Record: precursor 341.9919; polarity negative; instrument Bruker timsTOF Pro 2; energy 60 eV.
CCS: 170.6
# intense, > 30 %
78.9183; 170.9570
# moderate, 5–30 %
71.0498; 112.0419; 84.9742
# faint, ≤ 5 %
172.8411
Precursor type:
[M-H]-
MONOISOTOPIC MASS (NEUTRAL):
342.9990
Formula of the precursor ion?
C12H13BrN3O2S-
Interpreted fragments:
170.9570 C5H4BrN2-, 112.0419 C5H6NO2-, 84.9742 C3HOS-, 78.9183 Br-, 71.0498 C4H7O-
Suggest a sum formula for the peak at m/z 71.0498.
C4H7O-
Identify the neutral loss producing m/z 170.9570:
C7H9NO2S
Are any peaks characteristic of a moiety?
78.9183 = bromide
What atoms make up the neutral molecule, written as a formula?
C12H14BrN3O2S
How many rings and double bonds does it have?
7
Key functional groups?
amide; thioether; pyridine; aryl bromide
Suggested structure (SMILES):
n1cc(Br)ccc1NC(=O)C1CSCN1C(=O)CC
